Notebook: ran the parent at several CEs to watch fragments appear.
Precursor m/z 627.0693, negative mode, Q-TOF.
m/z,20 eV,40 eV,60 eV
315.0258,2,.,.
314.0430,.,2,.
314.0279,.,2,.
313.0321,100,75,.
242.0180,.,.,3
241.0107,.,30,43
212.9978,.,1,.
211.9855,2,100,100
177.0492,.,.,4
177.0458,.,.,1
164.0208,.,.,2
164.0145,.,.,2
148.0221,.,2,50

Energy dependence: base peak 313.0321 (C12H13N2O4S2-) at low CE -> 211.9855 (C8H6NO2S2-) at high CE.
Note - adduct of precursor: [2M-H]-
MS2 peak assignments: 313.0321 C12H13N2O4S2-; 241.0107 C9H9N2O2S2-; 211.9855 C8H6NO2S2-; 148.0221 C8H6NS-
What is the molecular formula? C12H14N2O4S2
Q: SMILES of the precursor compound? Cc1nc2ccc(S(=O)(=O)N(C)C(C)C(=O)O)cc2s1
